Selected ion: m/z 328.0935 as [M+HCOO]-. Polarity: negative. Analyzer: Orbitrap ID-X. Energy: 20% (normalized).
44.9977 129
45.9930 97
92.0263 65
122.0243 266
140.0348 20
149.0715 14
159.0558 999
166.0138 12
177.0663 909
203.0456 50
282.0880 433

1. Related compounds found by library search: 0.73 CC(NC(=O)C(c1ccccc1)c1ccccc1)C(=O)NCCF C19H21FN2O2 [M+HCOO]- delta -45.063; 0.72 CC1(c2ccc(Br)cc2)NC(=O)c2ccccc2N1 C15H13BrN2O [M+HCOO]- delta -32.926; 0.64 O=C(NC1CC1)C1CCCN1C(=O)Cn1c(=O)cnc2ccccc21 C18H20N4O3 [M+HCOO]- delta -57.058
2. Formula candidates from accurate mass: C15H13N3O3 (-1.4 ppm), C11H17F3NO2P (+1.4 ppm), C9H19Cl2N5O (-4.8 ppm); 16 CHNOPSFCl formulas within 5 ppm
3. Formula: C15H13N3O3
4. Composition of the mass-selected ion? C16H14N3O5-
5. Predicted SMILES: CN1C(=O)c2ccccc2NC1c1ccc([N+](=O)[O-])cc1
